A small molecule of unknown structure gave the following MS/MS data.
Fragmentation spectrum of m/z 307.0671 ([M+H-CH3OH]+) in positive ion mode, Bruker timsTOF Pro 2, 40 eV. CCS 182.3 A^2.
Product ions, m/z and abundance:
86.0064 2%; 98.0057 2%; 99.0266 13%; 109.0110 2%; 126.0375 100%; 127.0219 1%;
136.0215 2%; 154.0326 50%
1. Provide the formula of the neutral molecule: C16H19ClN2O2S
2. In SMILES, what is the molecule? COC(CNC(=O)c1ncsc1C(C)C)c1ccc(Cl)cc1
